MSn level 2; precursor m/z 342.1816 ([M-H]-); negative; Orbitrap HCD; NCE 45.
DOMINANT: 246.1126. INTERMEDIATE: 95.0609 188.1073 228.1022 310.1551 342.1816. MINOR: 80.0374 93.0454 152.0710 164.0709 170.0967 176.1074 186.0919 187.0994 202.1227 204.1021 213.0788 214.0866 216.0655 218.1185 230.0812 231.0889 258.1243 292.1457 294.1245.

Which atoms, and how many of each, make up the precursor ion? C19H24N3O3-
Which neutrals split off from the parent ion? CH4O (methanol) to 310.1551
Top-ranked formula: C19H25N3O3
What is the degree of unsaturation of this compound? 9
Q: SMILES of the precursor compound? COC(=O)C1=C(C)NC2=C(C(=O)CC(C)(C)C2)C1c1cnn(C)c1C
